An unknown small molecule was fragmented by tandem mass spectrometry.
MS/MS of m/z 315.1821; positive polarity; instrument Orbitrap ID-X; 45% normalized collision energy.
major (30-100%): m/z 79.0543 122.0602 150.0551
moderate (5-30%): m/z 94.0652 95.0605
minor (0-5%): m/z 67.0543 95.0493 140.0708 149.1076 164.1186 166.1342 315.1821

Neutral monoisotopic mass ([M+H]+): 315.1821 - 1.0073 = 314.1748 Da
The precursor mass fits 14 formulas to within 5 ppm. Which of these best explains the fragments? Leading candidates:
C17H22N4O2 +1.7 ppm, 100%
C14H23FN4O3 -1.9 ppm, 100%
C15H27N2O3P -3.5 ppm, 97%
Equal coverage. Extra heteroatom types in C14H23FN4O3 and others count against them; C17H22N4O2 stands (+1.7 ppm, RDBE 9).
Which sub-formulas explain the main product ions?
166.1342 C9H16N3+, loss of C8H7NO2
150.0551 C8H8NO2+, loss of C9H15N3
149.1076 C9H13N2+, loss of C8H10N2O2
122.0602 C7H8NO+, loss of C10H15N3O
95.0605 C5H7N2+, loss of C12H16N2O2
95.0493 C6H7O+, loss of C11H16N4O
94.0652 C6H8N+, loss of C11H15N3O2
Pieces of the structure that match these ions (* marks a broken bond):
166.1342 *N1CCC(Cc2cnn(C)c2)C1
150.0551 *C(=O)c1cc(CC)[nH]c(=O)c1
149.1076 *CCC(C*)Cc1cnn(C)c1
122.0602 *c1cc(CC)[nH]c(=O)c1
Formula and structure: C17H22N4O2; CCc1cc(C(=O)N2CCC(Cc3cnn(C)c3)C2)cc(=O)[nH]1
